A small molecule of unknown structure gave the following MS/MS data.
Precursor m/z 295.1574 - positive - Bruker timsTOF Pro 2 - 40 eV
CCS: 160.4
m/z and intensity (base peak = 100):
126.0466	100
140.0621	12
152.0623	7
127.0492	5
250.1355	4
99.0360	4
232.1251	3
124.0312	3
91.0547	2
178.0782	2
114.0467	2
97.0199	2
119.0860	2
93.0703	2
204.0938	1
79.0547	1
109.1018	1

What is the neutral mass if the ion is [M+H]+? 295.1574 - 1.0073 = 294.1501 Da.
Against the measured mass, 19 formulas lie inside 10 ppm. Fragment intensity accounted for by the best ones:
C15H23N2O2P +1.4 ppm, 100%
C14H19FN4O2 +3.1 ppm, 100%
C17H18N4O +7.0 ppm, 91%
C9H22N6O3S +9.2 ppm, 93%
Both C14H19FN4O2 and C15H23N2O2P annotate the same product ions, yet the formula is C14H19FN4O2 (+3.1 ppm, RDBE 7).
Diagnostic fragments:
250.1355 C13H17FN3O+, loss of formamide (or NH3 + CO) (CH3NO)
152.0623 C7H7FN3+, loss of C7H13NO2
140.0621 C6H7FN3+, loss of C8H13NO2
126.0466 C5H5FN3+, loss of C9H15NO2
99.0360 C4H4FN2+, loss of C10H16N2O2
Substructure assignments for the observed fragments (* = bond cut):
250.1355 *C1CCC(C2CCN(c3ncc(F)cn3)CC2)O1
99.0360 *c1ncc(F)cn1
With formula C14H19FN4O2, the structure that explains the spectrum is n1cc(F)cnc1N1CCC(C2CCC(C(N)=O)O2)CC1.
